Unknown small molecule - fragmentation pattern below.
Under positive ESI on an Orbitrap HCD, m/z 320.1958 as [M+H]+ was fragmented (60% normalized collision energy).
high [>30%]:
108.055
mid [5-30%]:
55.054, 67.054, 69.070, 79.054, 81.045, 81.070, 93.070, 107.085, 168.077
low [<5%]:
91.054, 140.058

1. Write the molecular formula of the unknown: C17H25N3O3
2. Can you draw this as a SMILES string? COC(=O)C1c2cn[nH]c2CN1C(=O)CCC1CCCCCC1
